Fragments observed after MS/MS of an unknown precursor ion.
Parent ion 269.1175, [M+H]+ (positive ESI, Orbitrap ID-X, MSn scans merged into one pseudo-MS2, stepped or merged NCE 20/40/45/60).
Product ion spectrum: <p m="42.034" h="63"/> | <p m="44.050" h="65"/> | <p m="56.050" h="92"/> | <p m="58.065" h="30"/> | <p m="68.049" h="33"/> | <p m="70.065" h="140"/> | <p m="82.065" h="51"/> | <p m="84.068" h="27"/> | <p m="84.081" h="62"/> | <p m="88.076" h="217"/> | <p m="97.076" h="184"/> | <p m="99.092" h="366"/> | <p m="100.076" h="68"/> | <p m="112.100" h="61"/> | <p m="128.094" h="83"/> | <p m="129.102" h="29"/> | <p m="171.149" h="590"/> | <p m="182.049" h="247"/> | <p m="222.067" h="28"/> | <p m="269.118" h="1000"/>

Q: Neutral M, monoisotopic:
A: 268.1093
Q: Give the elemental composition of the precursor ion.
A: C9H21N2O5S+
Q: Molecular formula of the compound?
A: C9H20N2O5S
Q: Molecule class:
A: Piperazines
Q: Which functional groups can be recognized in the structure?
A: alcohol, tertiary amine, sulfonic acid, piperazine
Q: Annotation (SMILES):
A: O=S(=O)(O)CC(O)CN1CCN(CCO)CC1
Q: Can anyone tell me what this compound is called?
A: HEPPSO
